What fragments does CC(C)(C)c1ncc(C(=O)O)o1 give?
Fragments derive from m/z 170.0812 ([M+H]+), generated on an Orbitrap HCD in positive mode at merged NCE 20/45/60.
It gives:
{41.038, 30} / {42.034, 104} / {57.070, 159} / {68.013, 29} / {70.028, 173} / {114.018, 315} / {170.081, 999}
